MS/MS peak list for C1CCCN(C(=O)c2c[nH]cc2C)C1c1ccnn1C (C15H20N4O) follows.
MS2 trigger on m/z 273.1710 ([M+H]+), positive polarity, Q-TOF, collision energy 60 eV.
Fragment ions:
# 30-100%
108.045 [C6H6NO+]
# 5-30%
80.050 [C5H6N+], 83.061 [C4H7N2+], 84.082 [C5H10N+]
# 0-5%
82.066 [C5H8N+]
